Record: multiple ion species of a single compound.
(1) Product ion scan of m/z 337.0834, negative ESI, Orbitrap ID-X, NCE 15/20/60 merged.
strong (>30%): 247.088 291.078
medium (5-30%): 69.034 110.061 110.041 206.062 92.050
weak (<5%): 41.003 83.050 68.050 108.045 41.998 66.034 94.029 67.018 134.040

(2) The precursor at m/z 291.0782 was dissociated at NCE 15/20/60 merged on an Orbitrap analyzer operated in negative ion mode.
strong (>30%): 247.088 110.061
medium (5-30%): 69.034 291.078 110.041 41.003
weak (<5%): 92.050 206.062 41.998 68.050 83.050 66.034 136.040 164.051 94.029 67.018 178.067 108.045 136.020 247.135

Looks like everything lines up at 292.0852 from 337.0834 as [M+HCOO]-, 292.0855 from 291.0782 as [M-H]- neutral.
Molecular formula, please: C14H13FN2O4
Can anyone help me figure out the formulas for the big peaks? from the [M-H]- precursor, 247.088 C13H12FN2O2-, 110.061 C6H8NO-, 110.041 C6H5FN-, 92.050 C6H6N-, 41.003 C2HO-
Resolved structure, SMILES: Cc1noc(C)c1CC(=O)Nc1ccc(F)c(C(=O)O)c1
